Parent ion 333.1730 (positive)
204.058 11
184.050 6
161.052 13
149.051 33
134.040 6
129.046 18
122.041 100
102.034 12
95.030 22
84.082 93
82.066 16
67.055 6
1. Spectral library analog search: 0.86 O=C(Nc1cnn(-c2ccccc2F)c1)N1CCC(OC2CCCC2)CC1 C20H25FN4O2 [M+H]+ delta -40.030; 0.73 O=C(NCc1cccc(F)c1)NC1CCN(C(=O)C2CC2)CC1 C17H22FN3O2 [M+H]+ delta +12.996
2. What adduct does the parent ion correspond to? [M+H]+
3. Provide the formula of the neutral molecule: C17H21FN4O2
4. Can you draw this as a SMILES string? CCOCC1CCN(C(=O)Nc2cnn(-c3ccccc3F)c2)C1
5. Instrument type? Bruker timsTOF Pro 2
6. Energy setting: 60 eV
7. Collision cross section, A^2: 184.2
